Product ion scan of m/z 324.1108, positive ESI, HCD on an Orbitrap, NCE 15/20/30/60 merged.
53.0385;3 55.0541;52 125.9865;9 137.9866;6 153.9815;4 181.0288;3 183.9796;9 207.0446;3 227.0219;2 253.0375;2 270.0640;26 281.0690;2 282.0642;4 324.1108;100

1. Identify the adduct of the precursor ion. [M+H]+
2. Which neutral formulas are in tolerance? C15H18ClN3O3 (-0.5 ppm), C11H22ClF3NO2P (+2.0 ppm), C9H21F3N3O2PS (-2.8 ppm); 27 CHNOPSFCl formulas within 5 ppm
3. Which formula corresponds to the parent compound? C15H18ClN3O3
4. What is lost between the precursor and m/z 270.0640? C4H6
5. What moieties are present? amide; tertiary amine; nitro; benzene ring; piperazine; aryl chloride
6. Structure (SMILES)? O=C(c1ccc([N+](=O)[O-])cc1Cl)N1CCN(CC2CC2)CC1
